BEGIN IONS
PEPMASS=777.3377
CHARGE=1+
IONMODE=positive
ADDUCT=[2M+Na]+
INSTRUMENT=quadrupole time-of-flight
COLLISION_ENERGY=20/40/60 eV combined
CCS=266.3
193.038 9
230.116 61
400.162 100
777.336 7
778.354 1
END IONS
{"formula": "C22H23N3O3", "fragments": "230.116 C12H17NNaO2+, 193.038 C10H6N2NaO+", "smiles": "c1cnc2c(NC(=O)N3CCCC3c3ccc(OC)c(OC)c3)cccc2c1", "name": "2-(3,4-dimethoxyphenyl)-N-(quinolin-8-yl)pyrrolidine-1-carboxamide"}
